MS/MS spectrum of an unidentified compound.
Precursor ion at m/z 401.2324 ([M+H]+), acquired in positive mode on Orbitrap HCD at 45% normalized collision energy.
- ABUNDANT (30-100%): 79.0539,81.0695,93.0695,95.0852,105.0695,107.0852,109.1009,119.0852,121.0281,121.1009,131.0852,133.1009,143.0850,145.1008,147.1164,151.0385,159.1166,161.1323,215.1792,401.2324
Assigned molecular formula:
C24H32O5
NP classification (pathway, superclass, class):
Terpenoids / Steroids
State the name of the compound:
Desacetylcinobufagin
SMILES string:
CC12CCC(O)CC1CCC1C2CCC2(C)C(c3ccc(=O)oc3)C(O)C3OC132
Known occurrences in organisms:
Bufo bufo, Bufo gargarizans
